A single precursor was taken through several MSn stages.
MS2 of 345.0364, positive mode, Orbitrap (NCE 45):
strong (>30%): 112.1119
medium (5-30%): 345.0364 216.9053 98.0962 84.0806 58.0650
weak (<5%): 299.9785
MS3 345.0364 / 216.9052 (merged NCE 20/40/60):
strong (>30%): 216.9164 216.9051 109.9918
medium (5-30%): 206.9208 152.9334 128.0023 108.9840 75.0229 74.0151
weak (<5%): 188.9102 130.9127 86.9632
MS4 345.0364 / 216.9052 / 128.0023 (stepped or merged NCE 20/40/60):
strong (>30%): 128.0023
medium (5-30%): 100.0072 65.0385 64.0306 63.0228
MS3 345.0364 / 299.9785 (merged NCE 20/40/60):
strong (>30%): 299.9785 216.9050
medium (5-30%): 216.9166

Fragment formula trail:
C14H19BrClN2O+, minus C7H16N2 gives C7H3BrClO+
C14H19BrClN2O+, minus C2H7N gives C12H12BrClNO+
- Adduct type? [M+H]+
- Which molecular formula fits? C14H18BrClN2O
- Structure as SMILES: CCN1CCCC1CNC(=O)c1cc(Br)ccc1Cl
